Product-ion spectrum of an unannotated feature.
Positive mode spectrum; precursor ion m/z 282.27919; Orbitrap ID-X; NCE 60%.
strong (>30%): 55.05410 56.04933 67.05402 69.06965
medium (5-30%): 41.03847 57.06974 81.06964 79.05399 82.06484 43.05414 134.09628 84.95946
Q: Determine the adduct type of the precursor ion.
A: [M+H-H2O]+
Q: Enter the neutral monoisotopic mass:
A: 299.2824
Q: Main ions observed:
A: 81.06964 C6H9+, 79.05399 C6H7+, 69.06965 C5H9+, 67.05402 C5H7+, 57.06974 C4H9+, 56.04933 C3H6N+, 55.05410 C4H7+, 41.03847 C3H5+
Q: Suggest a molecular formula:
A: C18H37NO2
Q: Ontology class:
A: Organic nitrogen compounds > Organonitrogen compounds > Amines
Q: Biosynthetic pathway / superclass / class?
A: Fatty acids / Sphingolipids / Sphingoid bases
Q: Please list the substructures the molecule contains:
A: alcohol; primary amine; long alkyl chain
Q: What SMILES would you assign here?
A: C(CCCC=CC(O)C(N)CO)CCCCCCCCC
Q: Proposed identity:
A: sphingosine
Q: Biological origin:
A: Homo sapiens
